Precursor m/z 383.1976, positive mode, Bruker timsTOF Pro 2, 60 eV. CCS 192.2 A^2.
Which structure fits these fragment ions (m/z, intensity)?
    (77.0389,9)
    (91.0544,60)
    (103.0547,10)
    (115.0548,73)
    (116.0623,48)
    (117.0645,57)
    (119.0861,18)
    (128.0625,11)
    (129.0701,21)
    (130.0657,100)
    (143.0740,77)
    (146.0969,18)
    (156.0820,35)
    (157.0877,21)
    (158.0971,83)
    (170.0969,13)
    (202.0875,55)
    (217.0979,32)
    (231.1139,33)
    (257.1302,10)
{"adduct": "[M+H]+", "neutral_mass": "382.1893", "precursor_ion": "C22H27N2O4+", "fragments": "202.0875 C12H12NO2+; 158.0971 C11H12N+; 156.0820 C11H10N+; 143.0740 C10H9N+; 130.0657 C9H8N+; 116.0623 C9H8+; 115.0548 C9H7+; 91.0544 C7H7+", "diagnostic_ions": "91.0544 = benzyl/tropylium", "formula": "C22H26N2O4", "rdbe": "11", "groups": "alcohol; tertiary amine; carbamate; benzene ring", "smiles": "Cc1ccccc1OCC(O)CN1CCc2c(cccc2N2CCOC2=O)C1"}
